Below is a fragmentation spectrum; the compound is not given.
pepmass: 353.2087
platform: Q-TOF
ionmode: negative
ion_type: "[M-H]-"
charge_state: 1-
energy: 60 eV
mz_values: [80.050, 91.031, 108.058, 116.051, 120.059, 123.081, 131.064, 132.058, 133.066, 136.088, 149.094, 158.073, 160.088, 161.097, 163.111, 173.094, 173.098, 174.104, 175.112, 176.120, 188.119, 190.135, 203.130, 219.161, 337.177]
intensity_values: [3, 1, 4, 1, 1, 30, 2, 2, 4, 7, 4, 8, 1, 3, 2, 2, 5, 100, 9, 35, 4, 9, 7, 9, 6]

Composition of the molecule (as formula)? C19H26N6O. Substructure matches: amide; pyrrolidine; pyrimidine. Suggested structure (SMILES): n1[nH]c(C2CN(C(=O)c3cncnc3CC)CC2C2CC2)nc1C(C)C. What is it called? 5-[(3R,4R)-3-cyclopropyl-4-[3-(propan-2-yl)-1H-1,2,4-triazol-5-yl]pyrrolidine-1-carbonyl]-4-ethylpyrimidine.
